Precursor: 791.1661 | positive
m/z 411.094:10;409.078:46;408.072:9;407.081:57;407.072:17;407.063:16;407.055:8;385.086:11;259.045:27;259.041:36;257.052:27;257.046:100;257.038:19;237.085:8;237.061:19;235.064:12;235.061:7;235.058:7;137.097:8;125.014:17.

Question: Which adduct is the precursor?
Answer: [2M+Na]+
Question: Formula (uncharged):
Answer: C20H17ClN2O4
Question: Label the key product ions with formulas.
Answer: 125.014 C7H6Cl+
Question: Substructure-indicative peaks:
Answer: 125.014 = chlorobenzyl
Question: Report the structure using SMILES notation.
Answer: COc1ccc(C(=O)Nc2ccc(=O)n(Cc3ccccc3Cl)c2)c(O)c1
Question: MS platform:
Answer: Bruker timsTOF Pro 2
Question: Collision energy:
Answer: 60 eV
Question: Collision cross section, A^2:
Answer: 275.0
